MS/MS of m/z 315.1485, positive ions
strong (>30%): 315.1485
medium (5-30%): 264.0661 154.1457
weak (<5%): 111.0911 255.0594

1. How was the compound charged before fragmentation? [M+H-H2O]+
2. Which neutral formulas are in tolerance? C13H24N4O4S (-0.1 ppm), C21H20N2O2 (-2.1 ppm), C15H25ClF4O (-3.7 ppm), C14H25FN4S2 (+4.0 ppm); 23 CHNOPSFCl formulas within 5 ppm
3. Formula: C13H24N4O4S
4. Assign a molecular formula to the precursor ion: C13H23N4O3S+
5. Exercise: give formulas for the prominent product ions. 154.1457 C9H18N2+; 111.0911 C6H11N2+
6. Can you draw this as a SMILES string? Cc1onc(N)c1S(=O)(=O)N1CCN(CC(C)(C)O)C(C)C1
7. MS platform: Orbitrap ID-X
8. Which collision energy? NCE 20
